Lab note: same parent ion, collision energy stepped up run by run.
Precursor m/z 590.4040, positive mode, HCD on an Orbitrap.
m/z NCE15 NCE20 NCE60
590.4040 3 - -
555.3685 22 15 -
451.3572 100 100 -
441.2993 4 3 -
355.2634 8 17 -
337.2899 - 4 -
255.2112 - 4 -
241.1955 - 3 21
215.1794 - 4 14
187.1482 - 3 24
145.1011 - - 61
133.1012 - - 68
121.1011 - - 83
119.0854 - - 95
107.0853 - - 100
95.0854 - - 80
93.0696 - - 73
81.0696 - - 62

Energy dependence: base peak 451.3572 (C31H47O2+) at low CE -> 107.0853 (C8H11+) at high CE.
{"adduct": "[M+NH4]+", "formula": "C34H52O7", "smiles": "C(C)(C(=C)CCC(C)C1CCC2(C)C3=C(CC(O)C12C)C1(C)CCC(OC(=O)CC(=O)O)C(C)(C)C1CC3)C(=O)O", "reported_from": "Piptoporus betulinus"}
